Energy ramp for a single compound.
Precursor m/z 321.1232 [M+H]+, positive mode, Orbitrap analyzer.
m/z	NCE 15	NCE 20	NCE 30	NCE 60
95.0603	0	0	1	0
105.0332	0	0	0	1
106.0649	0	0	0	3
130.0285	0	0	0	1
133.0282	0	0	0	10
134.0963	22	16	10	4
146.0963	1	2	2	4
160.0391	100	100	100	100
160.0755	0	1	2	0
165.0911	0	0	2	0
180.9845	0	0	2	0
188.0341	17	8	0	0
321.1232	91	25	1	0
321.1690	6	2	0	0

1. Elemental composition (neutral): C19H16N2O3
2. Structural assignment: C1Cc2ccccc2N(C(=O)CN2C(=O)c3ccccc3C2=O)C1
